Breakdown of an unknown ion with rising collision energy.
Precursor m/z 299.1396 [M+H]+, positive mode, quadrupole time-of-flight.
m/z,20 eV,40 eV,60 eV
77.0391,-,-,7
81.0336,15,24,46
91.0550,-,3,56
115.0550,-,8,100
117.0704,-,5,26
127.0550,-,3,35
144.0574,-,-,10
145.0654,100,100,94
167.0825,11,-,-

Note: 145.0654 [C10H9O+] is the top peak at low CE, replaced by 115.0550 [C9H7+] once the energy is high.
Fragments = 167.0825 C8H11N2O2+, 145.0654 C10H9O+, 127.0550 C10H7+, 117.0704 C9H9+, 115.0550 C9H7+, 91.0550 C7H7+, 81.0336 C5H5O+
Formula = C17H18N2O3
Smiles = Cc1c(CNC(=O)N(C)Cc2ccco2)oc2ccccc12
